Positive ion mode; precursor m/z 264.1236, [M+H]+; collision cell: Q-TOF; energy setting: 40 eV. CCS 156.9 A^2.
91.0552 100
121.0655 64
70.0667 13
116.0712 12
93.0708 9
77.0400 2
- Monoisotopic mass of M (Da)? 263.1158
- Suggest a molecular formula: C14H17NO4
- Which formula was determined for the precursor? C14H18NO4+
- Annotate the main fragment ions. 121.0655 C8H9O+, 116.0712 C5H10NO2+, 93.0708 C7H9+, 91.0552 C7H7+, 70.0667 C4H8N+
- Signature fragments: 91.0552 = benzyl/tropylium; 77.0400 = phenyl; 70.0667 = pyrrolinium (proline/pyrrolidine immonium)
- Report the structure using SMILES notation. COc1ccccc1CC(=O)N1CCCC1C(=O)O
